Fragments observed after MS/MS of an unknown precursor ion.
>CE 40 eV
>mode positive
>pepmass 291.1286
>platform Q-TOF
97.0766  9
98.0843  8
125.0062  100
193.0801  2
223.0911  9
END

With [M+H]+ as the ion type, we get M = 291.1286 - 1.0073 = 290.1213.
Got 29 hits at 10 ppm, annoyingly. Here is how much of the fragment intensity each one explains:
C9H13F3N8 -0.7 ppm, 100%
C14H18N4OS +4.1 ppm, 100%
C10H18N4O6 -4.5 ppm, 100%
Fragment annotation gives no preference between C14H18N4OS and C9H13F3N8; C14H18N4OS is the formula (+4.1 ppm, RDBE 8).
How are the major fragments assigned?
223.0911 C11H15N2OS+, loss of C3H4N2
125.0062 C6H5OS+, loss of C8H14N4
98.0843 C5H10N2+, loss of C9H9N2OS
97.0766 C5H9N2+, loss of C9H10N2OS
These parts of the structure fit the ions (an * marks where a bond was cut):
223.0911 *C1CN(C(=O)c2ccc(C)s2)CCN1C
125.0062 *C(=O)c1ccc(C)s1
98.0843 *C1CN(*)CCN1C
97.0766 *C1CN(*)CCN1C
Identified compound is 2-(1H-imidazol-2-yl)-1-methyl-4-(5-methylthiophene-2-carbonyl)piperazine; C14H18N4OS; Cc1ccc(C(=O)N2CCN(C)C(c3ncc[nH]3)C2)s1
